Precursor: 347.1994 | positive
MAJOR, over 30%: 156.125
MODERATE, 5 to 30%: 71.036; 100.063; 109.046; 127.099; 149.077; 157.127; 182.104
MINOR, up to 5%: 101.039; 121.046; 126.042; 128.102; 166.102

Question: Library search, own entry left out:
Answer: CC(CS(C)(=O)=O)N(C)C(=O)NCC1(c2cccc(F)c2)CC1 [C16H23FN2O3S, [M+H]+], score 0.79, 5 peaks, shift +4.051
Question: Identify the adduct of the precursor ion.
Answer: [M+H]+
Question: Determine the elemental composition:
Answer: C17H23FN6O
Question: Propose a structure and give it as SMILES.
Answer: CCCCn1nnnc1CNC(=O)NCC1(c2cccc(F)c2)CC1
Question: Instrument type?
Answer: Bruker timsTOF Pro 2
Question: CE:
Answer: stepped 20/40/60 eV
Question: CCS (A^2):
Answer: 178.2
